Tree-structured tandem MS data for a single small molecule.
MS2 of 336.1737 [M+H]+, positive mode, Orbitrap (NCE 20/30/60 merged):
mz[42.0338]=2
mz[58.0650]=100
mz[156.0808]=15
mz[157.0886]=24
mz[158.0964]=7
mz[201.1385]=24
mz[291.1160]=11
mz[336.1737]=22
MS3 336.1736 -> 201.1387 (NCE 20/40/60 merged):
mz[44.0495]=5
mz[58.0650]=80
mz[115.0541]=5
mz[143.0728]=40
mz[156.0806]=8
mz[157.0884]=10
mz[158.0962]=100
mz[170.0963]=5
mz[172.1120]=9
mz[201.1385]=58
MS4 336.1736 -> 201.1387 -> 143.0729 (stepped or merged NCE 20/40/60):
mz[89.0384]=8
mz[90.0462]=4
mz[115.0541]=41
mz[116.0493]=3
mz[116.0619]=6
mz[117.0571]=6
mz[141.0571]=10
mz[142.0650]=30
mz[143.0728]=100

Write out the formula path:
C17H26N3O2S+ -(C4H9NO2S)-> C13H17N2+ -(C3H8N)-> C10H9N+
Based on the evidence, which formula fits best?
C17H25N3O2S
Assign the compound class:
Indoles and derivatives / Tryptamines and derivatives
Tentative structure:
CN(C)CCc1c[nH]c2ccc(CS(=O)(=O)N3CCCC3)cc12
Name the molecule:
Almotriptan
